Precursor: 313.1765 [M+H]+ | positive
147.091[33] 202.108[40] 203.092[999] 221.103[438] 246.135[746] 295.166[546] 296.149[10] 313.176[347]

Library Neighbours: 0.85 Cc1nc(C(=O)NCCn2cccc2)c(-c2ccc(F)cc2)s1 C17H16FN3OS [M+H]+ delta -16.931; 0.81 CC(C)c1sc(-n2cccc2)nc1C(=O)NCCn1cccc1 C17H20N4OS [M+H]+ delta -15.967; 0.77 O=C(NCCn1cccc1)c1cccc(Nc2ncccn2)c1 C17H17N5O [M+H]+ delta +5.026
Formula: C16H20N6O
Precursor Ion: C16H21N6O+
Fragments: 295.166 C16H19N6+, 246.135 C12H16N5O+, 203.092 C10H11N4O+
Neutral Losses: H2O (water) to 295.166
Smiles: Cc1nn(C)c(C)c1-c1cc(C(=O)NCCn2cccc2)[nH]n1
Instrument: Orbitrap ID-X
Collision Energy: NCE 30
